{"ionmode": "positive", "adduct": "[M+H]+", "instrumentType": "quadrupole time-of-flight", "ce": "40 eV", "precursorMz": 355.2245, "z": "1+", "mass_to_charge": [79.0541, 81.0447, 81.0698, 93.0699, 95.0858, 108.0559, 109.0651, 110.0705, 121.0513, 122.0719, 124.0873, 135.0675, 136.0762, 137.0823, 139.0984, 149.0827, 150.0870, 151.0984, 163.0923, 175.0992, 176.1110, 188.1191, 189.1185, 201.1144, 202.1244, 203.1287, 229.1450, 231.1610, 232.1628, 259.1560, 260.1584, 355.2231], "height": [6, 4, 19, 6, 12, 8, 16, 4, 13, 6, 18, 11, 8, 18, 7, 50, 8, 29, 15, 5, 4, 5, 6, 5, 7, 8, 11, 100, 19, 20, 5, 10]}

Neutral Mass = 354.2168
Candidate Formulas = C19H26N6O (+1.2 ppm), C17H36FO2PS (+4.1 ppm), C21H32F2S (-5.8 ppm), C23H30O3 (-6.4 ppm), C21H35ClS (+6.8 ppm); 36 CHNOPSFCl formulas within 10 ppm
Formula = C19H26N6O
Fragments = 231.1610 C13H19N4+; 151.0984 C7H11N4+; 149.0827 C7H9N4+; 124.0873 C6H10N3+; 81.0698 C6H9+
Groups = pyrrolidine
Smiles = C1CCC2(c3nc(CC4CC4)no3)CN(c3nccnc3NCC)CC12
